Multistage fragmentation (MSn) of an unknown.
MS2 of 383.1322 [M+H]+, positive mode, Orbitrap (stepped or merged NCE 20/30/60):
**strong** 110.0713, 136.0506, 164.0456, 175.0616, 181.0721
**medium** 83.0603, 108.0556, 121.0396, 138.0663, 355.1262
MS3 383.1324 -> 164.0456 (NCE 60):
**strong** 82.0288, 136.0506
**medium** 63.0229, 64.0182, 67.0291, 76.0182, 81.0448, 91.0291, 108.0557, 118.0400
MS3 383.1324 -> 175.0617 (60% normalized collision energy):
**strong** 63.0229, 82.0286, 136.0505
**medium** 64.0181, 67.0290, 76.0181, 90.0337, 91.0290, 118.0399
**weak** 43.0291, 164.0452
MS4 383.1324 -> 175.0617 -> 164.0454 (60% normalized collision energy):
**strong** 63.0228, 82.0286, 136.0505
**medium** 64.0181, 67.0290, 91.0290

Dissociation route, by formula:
C15H15N10O3+ -(C8H9N7O)-> C7H6N3O2+
C15H15N10O3+ -(C7H8N6O2)-> C8H7N4O+
Predicted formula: C15H14N10O3
SMILES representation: Cn1ccnc1C1(CNC(=O)c2ccc(-c3nn[nH]n3)cn2)NC(=O)NC1=O
